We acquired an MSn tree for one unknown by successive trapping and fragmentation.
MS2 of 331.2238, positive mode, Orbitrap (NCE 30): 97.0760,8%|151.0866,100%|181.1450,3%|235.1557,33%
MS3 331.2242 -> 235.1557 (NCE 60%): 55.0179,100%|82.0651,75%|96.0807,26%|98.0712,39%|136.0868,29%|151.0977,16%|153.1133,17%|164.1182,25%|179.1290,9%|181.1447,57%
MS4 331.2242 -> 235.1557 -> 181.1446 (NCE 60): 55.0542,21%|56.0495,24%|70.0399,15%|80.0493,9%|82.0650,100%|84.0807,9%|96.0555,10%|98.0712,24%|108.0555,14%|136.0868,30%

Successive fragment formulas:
C17H27N6O+ -(C5H8N2)-> C12H19N4O+ -(C3H2O)-> C9H17N4+
1. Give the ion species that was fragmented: [M+H]+
2. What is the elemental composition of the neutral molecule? C17H26N6O
3. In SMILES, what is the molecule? CCn1cnnc1C1CCN(C(=O)CCn2nc(C)cc2C)CC1
4. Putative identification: 3-(3,5-DIMETHYL-1H-PYRAZOL-1-YL)-1-[4-(4-ETHYL-4H-1,2,4-TRIAZOL-3-YL)PIPERIDIN-1-YL]PROPAN-1-ONE
